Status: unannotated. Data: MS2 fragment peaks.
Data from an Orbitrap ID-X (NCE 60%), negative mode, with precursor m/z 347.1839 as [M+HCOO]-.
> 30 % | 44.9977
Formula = C15H22N6O
Rdbe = 8
Groups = alcohol, piperidine, pyrimidine
Smiles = n1(C2CCCN(c3ccnc(C(C)C)n3)C2)cc(CO)nn1
